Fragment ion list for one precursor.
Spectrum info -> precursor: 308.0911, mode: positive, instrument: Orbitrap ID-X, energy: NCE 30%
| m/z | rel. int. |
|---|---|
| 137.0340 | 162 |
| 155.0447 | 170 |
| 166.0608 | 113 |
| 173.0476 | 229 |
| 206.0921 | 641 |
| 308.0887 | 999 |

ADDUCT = [M+H]+
FORMULA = C13H14ClN5O2
SMILES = Cn1nc(C(=O)N2CC(Cn3cc(Cl)cn3)C2)ccc1=O
